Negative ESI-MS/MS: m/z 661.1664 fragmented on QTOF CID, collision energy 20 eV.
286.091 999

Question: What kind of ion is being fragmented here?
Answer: [2M-H]-
Question: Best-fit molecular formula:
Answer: C17H17NO4S
Question: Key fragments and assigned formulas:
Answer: 286.091 C16H16NO2S-
Question: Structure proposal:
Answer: Cc1cccc2c1CCN2S(=O)(=O)c1ccc(CC(=O)O)cc1
